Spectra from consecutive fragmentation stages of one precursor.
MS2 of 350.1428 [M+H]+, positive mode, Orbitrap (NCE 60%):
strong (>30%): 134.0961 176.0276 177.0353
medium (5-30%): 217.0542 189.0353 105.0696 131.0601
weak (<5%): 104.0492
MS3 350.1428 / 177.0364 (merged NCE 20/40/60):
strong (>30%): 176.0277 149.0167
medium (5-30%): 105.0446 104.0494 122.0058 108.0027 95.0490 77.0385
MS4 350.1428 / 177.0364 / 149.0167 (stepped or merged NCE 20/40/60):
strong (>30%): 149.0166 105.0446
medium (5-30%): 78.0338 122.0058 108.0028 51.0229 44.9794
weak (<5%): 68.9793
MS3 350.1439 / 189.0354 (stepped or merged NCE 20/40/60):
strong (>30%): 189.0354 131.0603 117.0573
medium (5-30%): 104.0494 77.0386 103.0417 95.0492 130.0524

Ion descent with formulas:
C19H20N5S+, minus C11H13N2 gives C8H7N3S+, minus CH2N gives C7H5N2S+
C19H20N5S+, minus C10H13N2 gives C9H7N3S+
{"formula": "C19H19N5S", "smiles": "Cc1ccc(NCc2nnc(SCC#N)n2-c2ccccc2)c(C)c1"}
